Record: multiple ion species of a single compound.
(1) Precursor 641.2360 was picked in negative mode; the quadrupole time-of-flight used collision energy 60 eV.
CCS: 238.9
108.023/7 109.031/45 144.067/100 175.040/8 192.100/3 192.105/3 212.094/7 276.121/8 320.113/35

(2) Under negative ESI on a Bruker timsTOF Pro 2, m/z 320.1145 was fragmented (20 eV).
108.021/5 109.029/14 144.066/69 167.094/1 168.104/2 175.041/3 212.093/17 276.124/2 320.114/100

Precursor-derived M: 321.1216 from 641.2360 as [2M-H]-; 321.1218 from 320.1145 as [M-H]-.
- Determine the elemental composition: C16H19NO6
- Give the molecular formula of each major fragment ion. from the [M-H]- precursor, 212.093 C10H14NO4-, 144.066 C6H10NO3-, 109.029 C6H5O2-, 108.021 C6H4O2-
- Structural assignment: CC1Oc2ccccc2OC1C(=O)NC1(C(=O)O)CCOCC1
